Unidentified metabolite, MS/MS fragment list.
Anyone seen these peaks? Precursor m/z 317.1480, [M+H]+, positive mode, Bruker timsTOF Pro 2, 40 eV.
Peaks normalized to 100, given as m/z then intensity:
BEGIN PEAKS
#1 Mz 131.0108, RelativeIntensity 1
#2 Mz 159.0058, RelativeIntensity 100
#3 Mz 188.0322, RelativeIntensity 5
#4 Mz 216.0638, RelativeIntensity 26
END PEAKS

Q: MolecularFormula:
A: C15H19F3N2O2
Q: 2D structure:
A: O=C(NCCCN1CCC(O)CC1)c1cc(F)c(F)c(F)c1
Q: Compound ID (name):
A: 3,4,5-trifluoro-N-[3-(4-hydroxypiperidin-1-yl)propyl]benzamide
